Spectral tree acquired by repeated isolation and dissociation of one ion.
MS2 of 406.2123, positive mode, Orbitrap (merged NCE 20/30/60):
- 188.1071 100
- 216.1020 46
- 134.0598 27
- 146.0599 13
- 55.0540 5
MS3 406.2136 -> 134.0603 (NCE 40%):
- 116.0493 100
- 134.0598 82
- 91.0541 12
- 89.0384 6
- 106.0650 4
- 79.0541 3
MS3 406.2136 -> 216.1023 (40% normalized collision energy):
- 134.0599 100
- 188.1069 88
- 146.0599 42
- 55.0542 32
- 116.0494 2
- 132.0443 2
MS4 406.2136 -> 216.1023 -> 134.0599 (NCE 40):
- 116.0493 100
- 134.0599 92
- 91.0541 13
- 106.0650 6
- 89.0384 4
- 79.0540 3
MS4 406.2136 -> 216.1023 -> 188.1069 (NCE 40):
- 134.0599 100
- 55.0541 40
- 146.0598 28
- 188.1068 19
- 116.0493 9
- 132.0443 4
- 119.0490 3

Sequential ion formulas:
C24H28N3O3+ -(C16H20N2O2)-> C8H8NO+
C24H28N3O3+ -(C11H14N2O)-> C13H14NO2+ -(C5H6O)-> C8H8NO+
C24H28N3O3+ -(C11H14N2O)-> C13H14NO2+ -(CO)-> C12H14NO+
ADDUCT	[M+H]+
FORMULA	C24H27N3O3
NAME	EiM08-27874
SMILES	COc1ccc2[nH]cc(CCNC(=O)C(C(C)C)N3Cc4ccccc4C3=O)c2c1
